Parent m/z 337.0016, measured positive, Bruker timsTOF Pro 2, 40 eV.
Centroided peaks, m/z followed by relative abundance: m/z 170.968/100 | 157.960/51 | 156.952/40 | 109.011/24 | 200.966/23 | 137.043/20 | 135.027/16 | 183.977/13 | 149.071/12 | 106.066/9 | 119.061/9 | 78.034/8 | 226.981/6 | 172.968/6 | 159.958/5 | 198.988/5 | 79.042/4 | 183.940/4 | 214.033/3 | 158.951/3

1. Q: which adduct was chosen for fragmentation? [M+H]+
2. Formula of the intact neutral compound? C14H13BrN2OS
3. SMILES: c1cccc(SCCNC(=O)c2ccncc2Br)c1
